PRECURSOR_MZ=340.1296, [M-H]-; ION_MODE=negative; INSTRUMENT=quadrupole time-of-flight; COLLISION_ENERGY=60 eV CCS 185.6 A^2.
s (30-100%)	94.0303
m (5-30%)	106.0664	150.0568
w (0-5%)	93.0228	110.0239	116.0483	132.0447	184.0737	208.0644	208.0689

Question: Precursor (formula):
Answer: C18H18N3O4-
Question: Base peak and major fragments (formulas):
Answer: 208.0644 C13H8N2O-; 106.0664 C7H8N-; 94.0303 C5H4NO-; 93.0228 C5H3NO-
Question: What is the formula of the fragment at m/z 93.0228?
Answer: C5H3NO-
Question: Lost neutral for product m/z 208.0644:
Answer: C5H10NO3
Question: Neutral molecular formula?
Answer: C18H19N3O4
Question: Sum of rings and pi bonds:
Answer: 11
Question: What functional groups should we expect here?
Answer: amide; phenol; benzene ring; pyridine; morpholine
Question: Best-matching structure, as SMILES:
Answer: Cc1c(NC(=O)c2ccc(O)nc2)cccc1C(=O)N1CCOCC1
